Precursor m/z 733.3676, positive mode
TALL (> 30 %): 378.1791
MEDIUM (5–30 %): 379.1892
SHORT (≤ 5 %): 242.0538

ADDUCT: [2M+Na]+
FORMULA: C20H25N3O3
FRAGMENTS: 378.1791 C20H25N3NaO3+
RDBE: 10
SMILES: CC1(C)C2CCC1(C)C(OC(=O)CCc1nc(-c3cccnc3)no1)C2
INSTRUMENT: Bruker timsTOF Pro 2
COLLISION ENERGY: 20 eV
CCS: 266.4
